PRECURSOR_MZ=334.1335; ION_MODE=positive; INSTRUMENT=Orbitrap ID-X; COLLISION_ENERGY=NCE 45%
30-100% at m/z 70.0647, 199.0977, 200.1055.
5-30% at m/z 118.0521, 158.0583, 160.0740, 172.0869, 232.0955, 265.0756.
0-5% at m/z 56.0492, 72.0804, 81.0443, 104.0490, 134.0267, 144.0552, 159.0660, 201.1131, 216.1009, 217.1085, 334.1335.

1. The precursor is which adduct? [M+H]+
2. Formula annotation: C15H19N5O2S
3. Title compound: N-(prop-2-en-1-yl)-5-[3-(pyrrolidine-1-sulfonyl)phenyl]-4H-1,2,4-triazol-3-amine
4. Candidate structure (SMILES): C=CCNc1n[nH]c(-c2cccc(S(=O)(=O)N3CCCC3)c2)n1
